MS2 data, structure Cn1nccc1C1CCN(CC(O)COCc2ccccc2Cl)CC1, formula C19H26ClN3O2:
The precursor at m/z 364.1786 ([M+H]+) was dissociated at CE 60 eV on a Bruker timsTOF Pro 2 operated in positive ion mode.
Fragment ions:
strong (>30%): 125.0156
medium (5-30%): 89.0390 99.0000
weak (<5%): 107.0608 135.0919 178.1343 137.1077
